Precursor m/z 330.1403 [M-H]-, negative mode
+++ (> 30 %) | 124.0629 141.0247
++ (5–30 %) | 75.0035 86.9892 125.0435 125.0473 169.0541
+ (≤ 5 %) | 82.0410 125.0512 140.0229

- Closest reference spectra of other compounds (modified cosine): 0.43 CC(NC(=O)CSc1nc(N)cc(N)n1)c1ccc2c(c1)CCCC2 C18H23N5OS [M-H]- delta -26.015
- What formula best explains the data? C16H21N5OS
- Report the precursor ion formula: C16H20N5OS-
- What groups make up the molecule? amide, thioether, benzene ring, pyrimidine
- SMILES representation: CC(Sc1nc(N)cc(N)n1)C(=O)NCC(C)c1ccccc1
- Which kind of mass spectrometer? Bruker timsTOF Pro 2
- Which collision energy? 40 eV
- CCS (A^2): 178.1
